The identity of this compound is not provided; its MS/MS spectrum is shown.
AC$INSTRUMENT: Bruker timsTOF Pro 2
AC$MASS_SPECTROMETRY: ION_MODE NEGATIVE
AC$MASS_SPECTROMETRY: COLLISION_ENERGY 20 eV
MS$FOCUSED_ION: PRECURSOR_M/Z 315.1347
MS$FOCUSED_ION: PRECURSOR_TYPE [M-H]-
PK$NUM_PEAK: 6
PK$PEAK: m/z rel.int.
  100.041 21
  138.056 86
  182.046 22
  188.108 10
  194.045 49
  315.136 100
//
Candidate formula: C17H20N2O4
Inferred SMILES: CCc1ccccc1N1CC(C(=O)NC2(C(=O)O)CC2)CC1=O
Identity: 1-[1-(2-ethylphenyl)-5-oxopyrrolidine-3-amido]cyclopropane-1-carboxylic acid
